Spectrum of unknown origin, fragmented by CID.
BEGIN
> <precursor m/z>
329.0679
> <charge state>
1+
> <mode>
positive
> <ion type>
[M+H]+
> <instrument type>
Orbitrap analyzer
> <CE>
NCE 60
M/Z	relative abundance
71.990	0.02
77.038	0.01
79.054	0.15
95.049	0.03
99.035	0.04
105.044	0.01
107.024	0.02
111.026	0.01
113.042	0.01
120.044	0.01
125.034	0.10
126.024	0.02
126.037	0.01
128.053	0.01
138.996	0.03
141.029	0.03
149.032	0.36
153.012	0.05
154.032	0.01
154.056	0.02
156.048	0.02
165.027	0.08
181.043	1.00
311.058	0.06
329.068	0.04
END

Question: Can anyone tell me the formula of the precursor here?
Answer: C13H12F3N4OS+
Question: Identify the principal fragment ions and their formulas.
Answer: 311.058 C13H10F3N4S+, 181.043 C8H9N2OS+, 153.012 C6H5N2OS+, 149.032 C5H4F3N2+, 138.996 C5H3N2OS+
Question: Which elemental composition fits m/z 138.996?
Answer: C5H3N2OS+
Question: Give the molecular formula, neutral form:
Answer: C13H11F3N4OS
Question: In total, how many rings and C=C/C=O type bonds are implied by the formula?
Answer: 9
Question: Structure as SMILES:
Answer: O=C(Nc1nc2c(s1)CCCC2)c1nccc(C(F)(F)F)n1
